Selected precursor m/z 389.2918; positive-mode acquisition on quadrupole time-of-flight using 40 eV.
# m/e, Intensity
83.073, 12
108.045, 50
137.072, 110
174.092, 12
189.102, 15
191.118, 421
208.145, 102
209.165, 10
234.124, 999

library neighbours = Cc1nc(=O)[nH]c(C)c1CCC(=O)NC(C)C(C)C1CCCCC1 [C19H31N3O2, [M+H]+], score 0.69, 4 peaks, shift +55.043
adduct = [M+H]+
neutral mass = 388.2838
formula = C22H36N4O2
rdbe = 7
smiles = CC(C)(C)Oc1cccc(CN2CCC(NC(=O)NC3CCCCC3)CC2)n1
